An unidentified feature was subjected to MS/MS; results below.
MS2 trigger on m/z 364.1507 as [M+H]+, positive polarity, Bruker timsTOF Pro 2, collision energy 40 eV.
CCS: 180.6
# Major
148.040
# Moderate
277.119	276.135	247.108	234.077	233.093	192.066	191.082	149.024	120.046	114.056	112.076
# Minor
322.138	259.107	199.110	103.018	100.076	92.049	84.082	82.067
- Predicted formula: C17H21N3O6
- Name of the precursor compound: 2-(N-{[4-(3-carbamoylbenzoyl)morpholin-2-yl]methyl}acetamido)acetic acid
- Annotated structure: OC(=O)CN(CC1CN(C(=O)c2cccc(C(N)=O)c2)CCO1)C(C)=O
